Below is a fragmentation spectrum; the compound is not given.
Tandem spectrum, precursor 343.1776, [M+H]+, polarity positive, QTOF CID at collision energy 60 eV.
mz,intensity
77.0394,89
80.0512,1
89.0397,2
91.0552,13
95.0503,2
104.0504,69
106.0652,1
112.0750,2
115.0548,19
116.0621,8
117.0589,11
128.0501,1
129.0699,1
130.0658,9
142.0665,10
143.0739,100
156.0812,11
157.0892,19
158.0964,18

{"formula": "C18H22N4O3", "smiles": "CC(C)(NC(=O)C1CCC(C(=O)O)C1)c1cn(-c2ccccc2)nn1"}
